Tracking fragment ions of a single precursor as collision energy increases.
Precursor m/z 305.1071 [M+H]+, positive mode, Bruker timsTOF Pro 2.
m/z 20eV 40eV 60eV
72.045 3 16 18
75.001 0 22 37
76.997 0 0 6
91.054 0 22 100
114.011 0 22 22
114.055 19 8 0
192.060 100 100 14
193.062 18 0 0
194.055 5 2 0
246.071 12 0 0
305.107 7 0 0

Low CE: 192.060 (C9H10N3S+) most intense. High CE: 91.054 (C7H7+) most intense.
- Can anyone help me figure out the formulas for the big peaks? 246.071 C12H12N3OS+; 192.060 C9H10N3S+; 114.055 C5H8NO2+; 114.011 C3H4N3S+; 91.054 C7H7+; 72.045 C3H6NO+
- Candidate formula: C14H16N4O2S
- Enter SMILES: CC(=O)NCCC(=O)Nc1nnc(Cc2ccccc2)s1
